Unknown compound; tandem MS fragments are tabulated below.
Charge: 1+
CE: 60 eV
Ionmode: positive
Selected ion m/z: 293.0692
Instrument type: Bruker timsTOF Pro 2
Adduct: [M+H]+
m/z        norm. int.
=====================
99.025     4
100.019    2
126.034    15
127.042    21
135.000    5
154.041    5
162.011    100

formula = C14H13ClN2O3
name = 3-[(7-chloroquinolin-2-yl)formamido]-2-methylpropanoic acid
smiles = CC(CNC(=O)c1ccc2ccc(Cl)cc2n1)C(=O)O
